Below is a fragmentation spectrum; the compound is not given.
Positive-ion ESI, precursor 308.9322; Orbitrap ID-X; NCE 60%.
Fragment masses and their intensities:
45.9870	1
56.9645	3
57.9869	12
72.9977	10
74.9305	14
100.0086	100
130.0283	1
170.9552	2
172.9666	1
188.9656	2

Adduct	[M+H]+
Formula	C9H6Cl2N2O2S2
Smiles	n1ccsc1NS(=O)(=O)c1cc(Cl)ccc1Cl
